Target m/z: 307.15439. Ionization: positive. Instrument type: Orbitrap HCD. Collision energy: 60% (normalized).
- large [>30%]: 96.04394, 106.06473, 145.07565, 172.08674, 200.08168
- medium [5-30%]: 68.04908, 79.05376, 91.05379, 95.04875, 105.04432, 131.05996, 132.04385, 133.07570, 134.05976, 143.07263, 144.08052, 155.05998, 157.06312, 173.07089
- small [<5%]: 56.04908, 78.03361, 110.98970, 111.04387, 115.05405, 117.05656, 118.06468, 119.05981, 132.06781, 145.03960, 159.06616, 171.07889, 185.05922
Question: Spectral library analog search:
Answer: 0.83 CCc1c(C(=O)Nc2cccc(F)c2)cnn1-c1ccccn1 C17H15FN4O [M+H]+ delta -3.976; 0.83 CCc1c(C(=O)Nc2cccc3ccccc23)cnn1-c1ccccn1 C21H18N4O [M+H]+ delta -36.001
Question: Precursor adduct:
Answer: [M+H]+
Question: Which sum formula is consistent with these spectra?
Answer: C18H18N4O
Question: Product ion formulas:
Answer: 200.08168 C11H10N3O+, 172.08674 C10H10N3+, 157.06312 C9H7N3+, 155.05998 C10H7N2+, 134.05976 C8H8NO+, 106.06473 C7H8N+, 105.04432 C6H5N2+, 91.05379 C7H7+
Question: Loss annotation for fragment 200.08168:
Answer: C7H9N
Question: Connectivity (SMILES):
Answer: c1cccc(N(C)C(=O)c2cnn(-c3ccccn3)c2CC)c1
